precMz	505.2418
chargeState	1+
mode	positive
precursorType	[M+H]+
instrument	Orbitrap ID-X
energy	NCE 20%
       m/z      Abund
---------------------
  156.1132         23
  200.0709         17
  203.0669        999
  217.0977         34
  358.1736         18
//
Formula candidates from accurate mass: C22H36F4O8 (-0.2 ppm), C29H30F2N4O2 (+1.7 ppm), C22H38FN4O4PS (+1.9 ppm), C24H31ClF2N8 (+3.4 ppm); 128 CHNOPSFCl formulas within 5 ppm. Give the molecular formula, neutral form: C29H30F2N4O2. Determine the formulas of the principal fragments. 217.0977 C12H13N2O2+, 203.0669 C13H9F2+. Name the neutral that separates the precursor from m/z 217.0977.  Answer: C17H18F2N2. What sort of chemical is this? Benzenoids > Benzene and substituted derivatives > Diphenylmethanes. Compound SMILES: NC(CC(=O)N1CCN(C(c2ccc(F)cc2)c2ccc(F)cc2)CC1)C(=O)N1Cc2ccccc2C1. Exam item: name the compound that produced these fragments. 1G244.
